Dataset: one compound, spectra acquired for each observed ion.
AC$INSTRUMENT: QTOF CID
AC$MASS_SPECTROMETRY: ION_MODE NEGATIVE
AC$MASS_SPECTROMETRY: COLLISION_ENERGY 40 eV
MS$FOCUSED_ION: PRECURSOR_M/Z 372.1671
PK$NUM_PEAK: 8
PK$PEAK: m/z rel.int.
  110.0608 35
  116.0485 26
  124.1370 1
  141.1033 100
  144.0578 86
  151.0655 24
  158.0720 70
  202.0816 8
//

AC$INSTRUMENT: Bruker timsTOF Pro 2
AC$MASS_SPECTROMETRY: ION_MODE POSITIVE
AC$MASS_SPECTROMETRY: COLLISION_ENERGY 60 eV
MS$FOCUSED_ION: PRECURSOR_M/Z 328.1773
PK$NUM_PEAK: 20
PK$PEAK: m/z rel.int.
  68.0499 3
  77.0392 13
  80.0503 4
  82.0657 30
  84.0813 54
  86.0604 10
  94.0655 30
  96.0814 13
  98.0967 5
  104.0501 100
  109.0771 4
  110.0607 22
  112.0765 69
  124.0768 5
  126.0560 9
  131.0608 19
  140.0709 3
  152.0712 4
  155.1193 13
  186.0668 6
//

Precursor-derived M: 327.1689 from 372.1671 as [M+HCOO]-; 327.1700 from 328.1773 as [M+H]+.
Q: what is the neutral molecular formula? C17H21N5O2
Peak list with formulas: from the [M+HCOO]- precursor, 158.0720 C9H8N3-; 144.0578 C8H6N3-; 141.1033 C7H13N2O-; 110.0608 C6H8NO-
Canonical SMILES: CNC(=O)C1CCCN(C(=O)Cn2cnc(-c3ccccc3)n2)C1
Identity: N-methyl-1-[2-(3-phenyl-1H-1,2,4-triazol-1-yl)acetyl]piperidine-3-carboxamide
